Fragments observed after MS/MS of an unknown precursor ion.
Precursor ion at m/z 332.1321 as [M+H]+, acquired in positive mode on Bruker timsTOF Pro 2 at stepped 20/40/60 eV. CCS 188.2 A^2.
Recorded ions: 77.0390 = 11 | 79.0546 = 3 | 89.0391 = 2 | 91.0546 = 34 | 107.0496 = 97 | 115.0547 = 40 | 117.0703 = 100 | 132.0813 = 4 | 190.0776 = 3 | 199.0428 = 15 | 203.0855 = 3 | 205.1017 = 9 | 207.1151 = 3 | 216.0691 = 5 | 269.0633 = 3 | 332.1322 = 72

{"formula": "C18H21NO3S", "smiles": "C1c2ccccc2CC1NCc1ccc(S(=O)(=O)CCO)cc1"}
